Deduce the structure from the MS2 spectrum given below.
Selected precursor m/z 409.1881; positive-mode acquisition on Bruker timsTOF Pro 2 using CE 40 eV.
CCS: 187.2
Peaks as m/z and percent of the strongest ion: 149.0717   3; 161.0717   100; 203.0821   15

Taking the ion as [M+H]+, the neutral mass is 409.1881 - 1.0073 = 408.1808 Da.
Mass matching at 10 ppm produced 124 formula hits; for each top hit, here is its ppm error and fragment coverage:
C19H25FN4O5 -0.2 ppm, 100%
C15H24N10O2S +0.9 ppm, 100%
C22H24N4O4 +2.6 ppm, 100%
Tied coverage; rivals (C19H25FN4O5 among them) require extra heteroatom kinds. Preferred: C22H24N4O4, +2.6 ppm, RDBE 13.
Here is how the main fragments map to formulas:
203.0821 C11H11N2O2+, loss of C11H14N2O2
161.0717 C9H9N2O+, loss of C13H16N2O3
Everything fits CN(C)C(=O)C1CN(C(=O)CCn2c(=O)n(C)c3ccccc32)c2ccccc2O1, a C22H24N4O4 molecule.
